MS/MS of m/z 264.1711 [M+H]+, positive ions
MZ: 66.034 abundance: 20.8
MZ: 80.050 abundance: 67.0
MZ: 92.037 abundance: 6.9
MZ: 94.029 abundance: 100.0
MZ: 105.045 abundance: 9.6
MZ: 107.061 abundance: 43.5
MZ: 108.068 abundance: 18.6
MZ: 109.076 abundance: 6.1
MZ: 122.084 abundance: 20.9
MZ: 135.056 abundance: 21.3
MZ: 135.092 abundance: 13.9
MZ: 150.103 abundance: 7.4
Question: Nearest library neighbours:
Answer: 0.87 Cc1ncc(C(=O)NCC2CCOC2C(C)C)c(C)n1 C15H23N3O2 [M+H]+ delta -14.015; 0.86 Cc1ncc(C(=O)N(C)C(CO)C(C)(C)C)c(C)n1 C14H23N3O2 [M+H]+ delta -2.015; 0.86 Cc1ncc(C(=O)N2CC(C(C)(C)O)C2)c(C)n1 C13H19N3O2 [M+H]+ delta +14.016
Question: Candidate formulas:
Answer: C14H21N3O2 (+1.7 ppm), C11H22FN3O3 (-2.6 ppm), C12H26NO3P (-4.6 ppm), C9H22ClN7 (+4.9 ppm), C13H26ClNO2 (-5.3 ppm); 7 CHNOPSFCl formulas within 10 ppm
Question: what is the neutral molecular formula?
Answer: C14H21N3O2
Question: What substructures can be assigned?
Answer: amide, morpholine, pyrimidine
Question: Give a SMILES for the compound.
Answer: CCC1(C)COCCN1C(=O)c1cnc(C)nc1C
Question: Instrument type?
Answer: Bruker timsTOF Pro 2
Question: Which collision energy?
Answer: 60 eV
Question: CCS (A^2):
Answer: 165.2
